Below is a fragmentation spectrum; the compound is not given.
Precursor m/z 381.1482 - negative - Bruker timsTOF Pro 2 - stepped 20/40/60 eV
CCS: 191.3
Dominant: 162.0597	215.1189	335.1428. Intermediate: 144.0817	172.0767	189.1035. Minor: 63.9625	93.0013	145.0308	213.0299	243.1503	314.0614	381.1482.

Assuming [M+HCOO]-, subtracting the adduct gives 381.1482 - 44.9982 = 336.1500 Da for the neutral.
Accurate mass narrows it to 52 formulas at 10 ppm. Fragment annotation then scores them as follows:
C18H17FN6 +0.4 ppm, 99%
C17H24N2O3S -2.3 ppm, 99%
C15H18F2N6O -3.0 ppm, 99%
C17H22ClFN4 -5.1 ppm, 99%
Same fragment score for C17H24N2O3S and C18H17FN6; reported formula C17H24N2O3S (error -2.3 ppm, RDBE 7).
Annotated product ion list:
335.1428 C17H23N2O3S-, loss of formic acid from the adduct (CH2O2)
243.1503 C15H19N2O-, loss of C3H6O4S
215.1189 C13H15N2O-, loss of C5H10O4S
189.1035 C11H13N2O-, loss of C7H12O4S
172.0767 C11H10NO-, loss of C7H15NO4S
162.0597 C6H12NO2S-, loss of C12H13NO3
144.0817 C10H10N-, loss of C8H15NO5S
With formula C17H24N2O3S, the structure that explains the spectrum is CC1C(C)S(=O)(=O)CCN1C(=O)NCc1ccc2c(c1)CCC2.
